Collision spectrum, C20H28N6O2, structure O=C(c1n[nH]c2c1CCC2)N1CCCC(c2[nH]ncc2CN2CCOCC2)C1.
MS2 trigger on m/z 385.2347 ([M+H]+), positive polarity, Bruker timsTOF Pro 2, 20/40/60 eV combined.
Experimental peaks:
# low abundance
178.098; 121.077; 166.135
# less abundant
147.093
# abundant
298.168; 135.056; 164.119; 385.235
Ion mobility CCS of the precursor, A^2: 189.0
